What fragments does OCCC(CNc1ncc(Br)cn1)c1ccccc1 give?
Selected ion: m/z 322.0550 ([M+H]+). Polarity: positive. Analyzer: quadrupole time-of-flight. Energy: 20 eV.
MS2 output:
322.0551 -- 87
304.0452 -- 20
185.9666 -- 16
173.9670 -- 25
131.0861 -- 100
119.0864 -- 3
91.0552 -- 7
